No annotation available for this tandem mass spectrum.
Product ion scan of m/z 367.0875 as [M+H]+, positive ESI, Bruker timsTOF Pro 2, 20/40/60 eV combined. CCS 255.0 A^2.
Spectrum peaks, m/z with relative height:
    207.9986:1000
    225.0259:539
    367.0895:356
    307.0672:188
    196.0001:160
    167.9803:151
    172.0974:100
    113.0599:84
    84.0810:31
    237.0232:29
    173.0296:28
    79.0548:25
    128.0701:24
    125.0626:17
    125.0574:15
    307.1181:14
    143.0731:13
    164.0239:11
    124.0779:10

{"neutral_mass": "366.0805", "precursor_ion": "C17H20ClN2O3S+", "neutral_losses": "C2H4O2 (acetic acid) to 307.0672", "formula": "C17H19ClN2O3S", "groups": "carboxylic acid, secondary amine, benzene ring, thiazole, aryl chloride", "smiles": "O=C(O)CC1(NCc2nc(-c3cccc(Cl)c3)cs2)CCOCC1"}
